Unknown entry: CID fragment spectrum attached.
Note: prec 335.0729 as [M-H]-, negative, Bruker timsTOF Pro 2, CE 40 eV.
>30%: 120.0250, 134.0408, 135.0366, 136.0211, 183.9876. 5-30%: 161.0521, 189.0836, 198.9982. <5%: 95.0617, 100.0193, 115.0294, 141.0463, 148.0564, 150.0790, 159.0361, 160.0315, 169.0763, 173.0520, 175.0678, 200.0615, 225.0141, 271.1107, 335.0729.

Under [M-H]-, neutral M equals 335.0729 + 1.0073 = 336.0802 Da.
Accurate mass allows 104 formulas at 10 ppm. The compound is C13H13FN6O2S (-0.9 ppm, 10 rings plus double bonds).
Fragments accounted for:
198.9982 C7H4FN2O2S-, loss of C6H8N4
183.9876 C7H3FNO2S-, loss of C6H9N5
120.0250 C7H3FN-, loss of C6H9N5O2S
100.0193 C7H2N-, loss of C6H10FN5O2S
For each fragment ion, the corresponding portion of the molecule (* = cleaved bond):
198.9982 *NS(=O)(=O)c1ccc(C#N)c(F)c1
183.9876 *S(=O)(=O)c1ccc(C#N)c(F)c1
120.0250 *c1ccc(C#N)c(F)c1
100.0193 *c1ccc(C#N)c(*)c1
Formula C13H13FN6O2S - structure c1(C#N)ccc(S(=O)(=O)NC2CCc3nnnn3CC2)cc1F.
Other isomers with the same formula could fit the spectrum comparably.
